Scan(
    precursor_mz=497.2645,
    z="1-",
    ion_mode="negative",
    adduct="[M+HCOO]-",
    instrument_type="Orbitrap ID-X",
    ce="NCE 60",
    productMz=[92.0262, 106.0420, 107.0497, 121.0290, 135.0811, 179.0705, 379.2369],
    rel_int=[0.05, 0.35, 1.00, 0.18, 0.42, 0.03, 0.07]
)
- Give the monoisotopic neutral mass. 452.2675
- Candidate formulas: C22H37ClN6O2 (-0.8 ppm), C27H36N2O4 (-2.7 ppm), C23H32N8O2 (+3.3 ppm), C22H39F3N2O2S (-4.7 ppm), C21H42Cl2N4O2 (-4.8 ppm); 44 CHNOPSFCl formulas within 5 ppm
- Which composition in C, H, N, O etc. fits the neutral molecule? C27H36N2O4
- Assigned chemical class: Piperidines / Phenylpiperidines
- How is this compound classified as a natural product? Terpenoids > Diterpenoids
- What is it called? Repaglinide
- Propose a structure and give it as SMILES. CCOc1cc(CC(=O)NC(CC(C)C)c2ccccc2N2CCCCC2)ccc1C(=O)O
- Which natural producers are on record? Salvia regla
